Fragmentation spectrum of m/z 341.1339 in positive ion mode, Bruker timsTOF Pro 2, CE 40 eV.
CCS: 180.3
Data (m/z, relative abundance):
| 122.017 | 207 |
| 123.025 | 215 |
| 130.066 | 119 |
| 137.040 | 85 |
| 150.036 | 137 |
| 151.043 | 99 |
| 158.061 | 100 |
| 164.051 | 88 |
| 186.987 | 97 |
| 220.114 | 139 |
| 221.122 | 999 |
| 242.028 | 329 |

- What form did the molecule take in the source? [M+H]+
- Elemental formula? C16H21FN2O3S
- Name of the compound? 5-(azepane-1-carbonyl)-N-cyclopropyl-2-fluorobenzene-1-sulfonamide
- Molecular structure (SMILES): O=C(c1ccc(F)c(S(=O)(=O)NC2CC2)c1)N1CCCCCC1
